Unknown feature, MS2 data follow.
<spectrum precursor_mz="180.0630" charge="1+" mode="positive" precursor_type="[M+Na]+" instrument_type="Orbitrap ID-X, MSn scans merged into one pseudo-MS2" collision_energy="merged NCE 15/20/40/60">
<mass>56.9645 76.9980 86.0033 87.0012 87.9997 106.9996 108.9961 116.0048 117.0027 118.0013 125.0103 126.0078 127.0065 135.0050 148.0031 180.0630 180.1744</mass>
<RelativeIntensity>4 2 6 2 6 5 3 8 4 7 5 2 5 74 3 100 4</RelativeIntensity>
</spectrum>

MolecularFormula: C7H11NO3. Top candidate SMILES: CN(C)C(=O)C1CC1C(=O)O.
